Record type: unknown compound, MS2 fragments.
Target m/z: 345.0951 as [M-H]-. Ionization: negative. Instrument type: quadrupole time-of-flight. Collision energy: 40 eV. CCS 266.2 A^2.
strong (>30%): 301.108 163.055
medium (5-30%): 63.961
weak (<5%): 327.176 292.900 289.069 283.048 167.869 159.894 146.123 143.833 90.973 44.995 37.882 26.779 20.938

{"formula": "C14H22N2O4S2", "groups": "carboxylic acid; tertiary amine; sulfonamide; piperazine; thiophene", "smiles": "CN1CCN(S(=O)(=O)c2cc(C(=O)O)sc2C(C)(C)C)CC1"}
